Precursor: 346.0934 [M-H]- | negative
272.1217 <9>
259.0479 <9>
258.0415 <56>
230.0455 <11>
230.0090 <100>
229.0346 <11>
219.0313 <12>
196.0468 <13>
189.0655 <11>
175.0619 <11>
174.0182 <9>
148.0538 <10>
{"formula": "C17H17NO7", "groups": "carboxylic acid, amide, methoxy, benzene ring, furan", "smiles": "c1(C)oc(CNC(=O)c2cc(OC)c3c(c2)OCCO3)cc1C(=O)O", "instrument": "Bruker timsTOF Pro 2", "collision_energy": "40 eV", "ccs": "194.3"}
